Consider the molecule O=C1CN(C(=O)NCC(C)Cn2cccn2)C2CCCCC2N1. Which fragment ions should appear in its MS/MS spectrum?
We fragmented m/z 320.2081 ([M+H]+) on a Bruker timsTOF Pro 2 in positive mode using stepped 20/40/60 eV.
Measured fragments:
MAJOR, 30-100%: m/z 166.099
MODERATE, 5-30%: m/z 98.097, 123.092, 127.123, 155.118, 320.209
MINOR, 0-5%: m/z 81.045, 81.070, 101.035, 110.097, 181.098, 252.171
